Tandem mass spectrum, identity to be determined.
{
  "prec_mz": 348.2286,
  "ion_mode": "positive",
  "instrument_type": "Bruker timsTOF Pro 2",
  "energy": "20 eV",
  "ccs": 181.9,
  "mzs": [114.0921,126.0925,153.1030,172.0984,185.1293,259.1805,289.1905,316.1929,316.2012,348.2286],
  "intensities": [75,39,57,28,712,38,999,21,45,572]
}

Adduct [M+H]+ -> M = 348.2286 - 1.0073 = 347.2213 Da
19 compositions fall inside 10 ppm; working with C19H29N3O3 (+1.2 ppm; RDBE 7).
Formulas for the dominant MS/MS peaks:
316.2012 C18H26N3O2+, loss of methanol (CH4O)
289.1905 C17H25N2O2+, loss of C2H5NO
185.1293 C9H17N2O2+, loss of C10H13NO
153.1030 C8H13N2O+, loss of C11H17NO2
114.0921 C6H12NO+, loss of C13H18N2O2
Rough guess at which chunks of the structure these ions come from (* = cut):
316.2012 *CC1(C(=O)NC)CCCN1CC(=O)N(C)Cc1ccccc1C
289.1905 *C1(COC)CCCN1CC(=O)N(C)Cc1ccccc1C
185.1293 *CN1CCCC1(COC)C(=O)NC
153.1030 *CN1CCCC1(C*)C(=O)NC
Taken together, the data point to 2-(methoxymethyl)-N-methyl-1-({methyl[(2-methylphenyl)methyl]carbamoyl}methyl)pyrrolidine-2-carboxamide (C19H29N3O3; CNC(=O)C1(COC)CCCN1CC(=O)N(C)Cc1ccccc1C).
